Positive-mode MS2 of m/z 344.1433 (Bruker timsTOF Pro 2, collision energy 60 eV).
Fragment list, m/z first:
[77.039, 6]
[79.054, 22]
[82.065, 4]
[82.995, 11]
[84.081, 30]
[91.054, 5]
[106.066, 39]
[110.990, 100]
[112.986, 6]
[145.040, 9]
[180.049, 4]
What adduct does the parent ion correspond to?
[M+H]+
What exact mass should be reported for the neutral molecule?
343.1354
Q: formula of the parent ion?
C18H22N3O2S+
Major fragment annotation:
110.990 C5H3OS+; 106.066 C7H8N+; 84.081 C5H10N+; 82.995 C4H3S+; 79.054 C6H7+
m/z 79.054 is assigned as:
C6H7+
What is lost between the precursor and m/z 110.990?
C13H19N3O
Are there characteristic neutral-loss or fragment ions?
91.054 = benzyl/tropylium, 77.039 = phenyl
Write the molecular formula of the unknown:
C18H21N3O2S
Double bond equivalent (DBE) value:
10
Structural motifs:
amide, tertiary amine, benzene ring, thiophene
Putative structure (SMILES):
NC(=O)C(c1ccccc1)N1CCCN(C(=O)c2ccsc2)CC1
